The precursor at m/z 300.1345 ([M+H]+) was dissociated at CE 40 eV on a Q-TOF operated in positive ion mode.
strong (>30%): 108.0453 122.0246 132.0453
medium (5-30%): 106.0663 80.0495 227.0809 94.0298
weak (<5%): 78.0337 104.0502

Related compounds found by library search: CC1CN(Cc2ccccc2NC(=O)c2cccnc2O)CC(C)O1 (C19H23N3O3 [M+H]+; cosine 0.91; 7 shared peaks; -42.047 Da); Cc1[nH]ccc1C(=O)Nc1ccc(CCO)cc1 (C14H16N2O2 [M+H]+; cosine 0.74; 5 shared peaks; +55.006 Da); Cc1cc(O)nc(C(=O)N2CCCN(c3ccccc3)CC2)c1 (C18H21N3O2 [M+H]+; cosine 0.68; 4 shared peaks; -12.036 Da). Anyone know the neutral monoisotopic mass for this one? 299.1270. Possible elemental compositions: C16H17N3O3 (+0.8 ppm), C11H20F3N3OS (-2.3 ppm), C11H18ClN7O (+3.6 ppm), C9H14FN9O2 (+5.9 ppm); 32 CHNOPSFCl formulas within 10 ppm. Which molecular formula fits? C16H17N3O3. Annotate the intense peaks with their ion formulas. 132.0453 C8H6NO+, 122.0246 C6H4NO2+, 108.0453 C6H6NO+, 106.0663 C7H8N+, 80.0495 C5H6N+. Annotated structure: c1ccc(C(=O)Nc2ccccc2CN(C)C(C)=O)c(O)n1.
